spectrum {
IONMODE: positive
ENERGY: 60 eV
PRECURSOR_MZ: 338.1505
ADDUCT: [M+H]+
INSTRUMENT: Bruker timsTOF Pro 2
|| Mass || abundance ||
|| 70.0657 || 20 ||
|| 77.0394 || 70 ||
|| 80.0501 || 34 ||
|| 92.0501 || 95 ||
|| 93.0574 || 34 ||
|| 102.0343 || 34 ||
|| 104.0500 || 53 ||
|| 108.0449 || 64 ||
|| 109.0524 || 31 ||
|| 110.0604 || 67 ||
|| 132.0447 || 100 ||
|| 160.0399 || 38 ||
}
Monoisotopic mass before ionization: 337.1426
Predicted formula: C19H19N3O3
Assigned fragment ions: 132.0447 C8H6NO+; 110.0604 C6H8NO+; 108.0449 C6H6NO+; 92.0501 C6H6N+; 77.0394 C6H5+
Identify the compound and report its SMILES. O=C(Cc1noc2ccccc12)N1CCC(OCc2ccncc2)C1
